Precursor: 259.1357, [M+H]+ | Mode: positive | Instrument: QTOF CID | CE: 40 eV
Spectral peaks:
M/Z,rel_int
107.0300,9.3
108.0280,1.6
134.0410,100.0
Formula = C14H15FN4
Groups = secondary amine, nitrile, benzene ring, pyrazole, aryl fluoride
Smiles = CC(Cn1cccn1)NCc1cc(C#N)ccc1F
